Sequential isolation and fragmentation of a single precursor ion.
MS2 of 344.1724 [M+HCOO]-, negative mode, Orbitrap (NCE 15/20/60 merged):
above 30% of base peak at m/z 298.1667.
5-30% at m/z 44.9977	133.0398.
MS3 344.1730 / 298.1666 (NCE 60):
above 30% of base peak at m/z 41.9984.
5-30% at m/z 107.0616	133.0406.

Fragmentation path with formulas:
C17H22N5O3-, minus CH2O2 gives C16H20N5O-
formula	C16H21N5O
smiles	Cc1cc(NC(=O)N2CCC(Cc3cnn(C)c3)C2)ccn1
